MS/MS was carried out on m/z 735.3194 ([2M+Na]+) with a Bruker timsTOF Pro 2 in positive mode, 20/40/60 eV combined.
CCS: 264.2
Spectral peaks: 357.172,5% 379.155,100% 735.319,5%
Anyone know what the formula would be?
C19H21FN4O2
